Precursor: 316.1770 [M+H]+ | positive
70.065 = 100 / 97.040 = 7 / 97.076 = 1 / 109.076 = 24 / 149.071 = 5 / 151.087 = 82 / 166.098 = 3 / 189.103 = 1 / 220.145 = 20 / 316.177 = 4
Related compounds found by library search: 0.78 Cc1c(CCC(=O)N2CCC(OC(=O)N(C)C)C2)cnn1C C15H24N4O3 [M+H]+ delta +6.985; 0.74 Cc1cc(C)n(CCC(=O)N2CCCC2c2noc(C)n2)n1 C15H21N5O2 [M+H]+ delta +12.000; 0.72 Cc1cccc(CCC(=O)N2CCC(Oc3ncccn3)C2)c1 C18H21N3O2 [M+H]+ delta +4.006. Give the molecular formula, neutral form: C16H21N5O2. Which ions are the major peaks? 220.145 C12H18N3O+, 151.087 C8H11N2O+, 109.076 C6H9N2+, 97.040 C4H5N2O+, 70.065 C4H8N+. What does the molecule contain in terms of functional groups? amide; pyrrolidine; pyrazole. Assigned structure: Cc1n[nH]c(C)c1CCC(=O)N1CCC(Oc2cccnn2)C1. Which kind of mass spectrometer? Orbitrap ID-X. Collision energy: NCE 30%.
